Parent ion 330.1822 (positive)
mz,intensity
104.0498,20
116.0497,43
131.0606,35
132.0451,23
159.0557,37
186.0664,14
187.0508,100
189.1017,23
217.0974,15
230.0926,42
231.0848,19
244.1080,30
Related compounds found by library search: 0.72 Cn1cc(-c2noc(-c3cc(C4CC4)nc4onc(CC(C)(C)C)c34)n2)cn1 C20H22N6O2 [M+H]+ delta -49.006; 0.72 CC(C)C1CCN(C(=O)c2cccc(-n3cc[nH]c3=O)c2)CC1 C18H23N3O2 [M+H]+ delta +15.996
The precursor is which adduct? [M+H]+
Formulas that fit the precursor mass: C15H30ClF2NS (-1.9 ppm), C18H23N3O3 (+3.0 ppm), C14H29ClFNO4 (-6.0 ppm), C18H26ClF2N (+8.3 ppm); 34 CHNOPSFCl formulas within 10 ppm
Q: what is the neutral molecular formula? C18H23N3O3
Give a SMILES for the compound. CC1CN(C(=O)c2cc(C3CC3)nc3onc(C(C)C)c23)CCO1
Can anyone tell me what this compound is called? 4-[6-cyclopropyl-3-(propan-2-yl)-[1,2]oxazolo[5,4-b]pyridine-4-carbonyl]-2-methylmorpholine
Instrument: Bruker timsTOF Pro 2
CE: 40 eV
Collision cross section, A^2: 181.8
